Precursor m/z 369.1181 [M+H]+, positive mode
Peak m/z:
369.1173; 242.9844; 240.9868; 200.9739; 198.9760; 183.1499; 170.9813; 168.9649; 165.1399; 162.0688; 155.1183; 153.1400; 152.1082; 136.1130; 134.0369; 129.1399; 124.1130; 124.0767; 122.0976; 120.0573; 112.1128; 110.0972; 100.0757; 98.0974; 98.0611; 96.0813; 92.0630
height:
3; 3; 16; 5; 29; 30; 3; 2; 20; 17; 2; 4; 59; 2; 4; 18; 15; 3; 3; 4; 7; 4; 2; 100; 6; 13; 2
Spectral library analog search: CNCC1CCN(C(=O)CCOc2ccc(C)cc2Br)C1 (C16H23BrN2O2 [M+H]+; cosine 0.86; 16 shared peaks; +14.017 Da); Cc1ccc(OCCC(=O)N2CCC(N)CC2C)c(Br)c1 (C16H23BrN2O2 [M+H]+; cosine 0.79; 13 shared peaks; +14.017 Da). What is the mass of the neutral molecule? 368.1099. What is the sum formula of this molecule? C17H25BrN2O2. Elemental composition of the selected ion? C17H26BrN2O2+. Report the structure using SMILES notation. CNCC1CCCN(C(=O)CCOc2ccc(C)cc2Br)C1. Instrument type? Bruker timsTOF Pro 2. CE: 40 eV. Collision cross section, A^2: 173.4.
